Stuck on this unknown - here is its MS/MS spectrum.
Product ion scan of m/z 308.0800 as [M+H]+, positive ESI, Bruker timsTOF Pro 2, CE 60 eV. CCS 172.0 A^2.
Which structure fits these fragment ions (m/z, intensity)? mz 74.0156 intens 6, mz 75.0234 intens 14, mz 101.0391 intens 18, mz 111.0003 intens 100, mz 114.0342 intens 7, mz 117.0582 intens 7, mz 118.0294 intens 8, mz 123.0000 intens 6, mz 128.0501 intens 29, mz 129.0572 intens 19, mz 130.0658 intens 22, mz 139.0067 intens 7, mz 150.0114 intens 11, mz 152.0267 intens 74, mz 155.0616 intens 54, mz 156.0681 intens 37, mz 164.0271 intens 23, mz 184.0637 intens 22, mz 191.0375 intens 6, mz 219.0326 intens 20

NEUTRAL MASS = 307.0724
PRECURSOR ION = C14H15ClN3O3+
FORMULA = C14H14ClN3O3
GROUPS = ester; amide; methoxy; benzene ring; pyrazole; aryl chloride
SMILES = O(C)C(=O)CNC(=O)c1cnn(-c2ccccc2Cl)c1C
